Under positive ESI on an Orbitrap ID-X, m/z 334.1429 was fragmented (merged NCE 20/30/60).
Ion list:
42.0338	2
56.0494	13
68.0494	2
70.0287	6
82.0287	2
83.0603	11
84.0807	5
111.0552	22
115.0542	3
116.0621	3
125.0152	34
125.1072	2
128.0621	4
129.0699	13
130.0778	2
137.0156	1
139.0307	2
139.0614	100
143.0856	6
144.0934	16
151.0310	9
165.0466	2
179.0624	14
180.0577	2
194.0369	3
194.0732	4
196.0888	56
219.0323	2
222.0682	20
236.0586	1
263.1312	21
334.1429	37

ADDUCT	[M+H]+
FORMULA	C16H20ClN5O
SMILES	Cc1c(NC(=O)N2CCC(c3ccc(Cl)cc3)CC2)nnn1C
